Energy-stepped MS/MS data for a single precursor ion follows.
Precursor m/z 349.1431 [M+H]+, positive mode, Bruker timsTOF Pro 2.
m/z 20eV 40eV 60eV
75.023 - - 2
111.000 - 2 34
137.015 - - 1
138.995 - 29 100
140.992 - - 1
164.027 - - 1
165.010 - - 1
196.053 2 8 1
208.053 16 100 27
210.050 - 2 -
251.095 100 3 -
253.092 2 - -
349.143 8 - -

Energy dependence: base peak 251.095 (C13H16ClN2O+) at low CE -> 138.995 (C7H4ClO+) at high CE.
Annotate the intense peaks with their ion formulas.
251.095 C13H16ClN2O+; 208.053 C11H11ClNO+; 138.995 C7H4ClO+; 111.000 C6H4Cl+
What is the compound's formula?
C17H21ClN4O2
Structure, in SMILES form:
c1cc(Cl)ccc1C(=O)N1CCCN(Cc2nnc(CC)o2)CC1
